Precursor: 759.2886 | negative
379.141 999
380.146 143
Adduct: [2M-H]-
Formula: C20H20N4O4
Fragments: 379.141 C20H19N4O4-
Instrument: Bruker timsTOF Pro 2
Collision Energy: 20 eV
Ccs: 270.4
